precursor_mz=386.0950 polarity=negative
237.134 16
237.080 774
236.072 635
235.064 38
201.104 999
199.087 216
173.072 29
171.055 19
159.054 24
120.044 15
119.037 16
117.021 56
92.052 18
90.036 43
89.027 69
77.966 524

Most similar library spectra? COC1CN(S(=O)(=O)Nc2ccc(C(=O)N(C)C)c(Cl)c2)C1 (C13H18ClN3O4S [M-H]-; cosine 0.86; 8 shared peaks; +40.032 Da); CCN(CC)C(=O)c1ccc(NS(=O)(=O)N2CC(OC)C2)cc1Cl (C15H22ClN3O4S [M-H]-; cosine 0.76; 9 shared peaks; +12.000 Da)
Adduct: [M-H]-
Which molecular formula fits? C16H22ClN3O4S
Formula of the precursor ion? C16H21ClN3O4S-
Which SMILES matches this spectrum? COC1CN(S(=O)(=O)Nc2ccc(C(=O)N3CCCCC3)c(Cl)c2)C1
Which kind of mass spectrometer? Bruker timsTOF Pro 2
CE: 60 eV
CCS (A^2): 194.6
